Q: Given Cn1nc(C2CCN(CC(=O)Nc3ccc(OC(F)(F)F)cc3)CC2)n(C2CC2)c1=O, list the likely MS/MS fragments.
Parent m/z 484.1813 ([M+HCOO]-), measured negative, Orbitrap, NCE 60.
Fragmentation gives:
M/Z | Relative
176.032 | 999
84.990 | 566
134.024 | 238
438.175 | 152
110.040 | 85
233.103 | 60
193.108 | 50
233.053 | 44
44.998 | 26
152.082 | 25
245.053 | 20
